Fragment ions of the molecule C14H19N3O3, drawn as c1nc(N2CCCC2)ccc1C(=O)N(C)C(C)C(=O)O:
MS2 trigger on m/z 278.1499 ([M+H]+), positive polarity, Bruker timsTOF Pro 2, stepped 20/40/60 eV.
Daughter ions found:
278.151 100 (C14H20N3O3+),
193.098 18 (C10H13N2O2+),
206.130 15 (C11H16N3O+),
177.103 7 (C10H13N2O+),
164.083 6 (C8H10N3O+),
148.100 6 (C9H12N2+),
151.051 6,
147.092 5 (C9H11N2+),
234.161 5 (C13H20N3O+),
204.114 5 (C11H14N3O+),
175.087 4 (C10H11N2O+),
135.056 4 (C7H7N2O+),
191.082 3 (C10H11N2O2+),
119.061 2 (C7H7N2+),
232.145 2 (C13H18N3O+),
192.114 2 (C10H14N3O+)
CCS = 170.4
